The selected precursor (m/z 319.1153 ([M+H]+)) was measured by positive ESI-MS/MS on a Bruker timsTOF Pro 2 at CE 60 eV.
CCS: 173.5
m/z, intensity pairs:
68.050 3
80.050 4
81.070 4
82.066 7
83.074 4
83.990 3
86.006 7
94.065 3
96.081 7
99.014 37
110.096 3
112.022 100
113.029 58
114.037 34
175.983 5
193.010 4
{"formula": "C13H22N2O3S2", "smiles": "CCc1ncc(S(=O)(=O)N2CCCC(C)(OC)CC2)s1"}
